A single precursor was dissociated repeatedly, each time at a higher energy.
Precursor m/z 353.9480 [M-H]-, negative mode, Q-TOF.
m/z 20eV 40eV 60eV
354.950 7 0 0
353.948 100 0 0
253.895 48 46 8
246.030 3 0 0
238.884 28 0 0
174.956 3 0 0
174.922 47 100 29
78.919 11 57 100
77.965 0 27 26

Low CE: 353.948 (C10H13BrNO4S2-) most intense. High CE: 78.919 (Br-) most intense.
Fragments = 253.895 C5H5BrNO2S2-, 238.884 C5H4BrO2S2-, 174.922 C5H4BrS-, 78.919 Br-, 77.965 NO2S-
Formula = C10H14BrNO4S2
Name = (2S)-2-(3-bromo-5-methylthiophene-2-sulfonamido)-3-methylbutanoic acid
Smiles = Cc1cc(Br)c(S(=O)(=O)NC(C(=O)O)C(C)C)s1
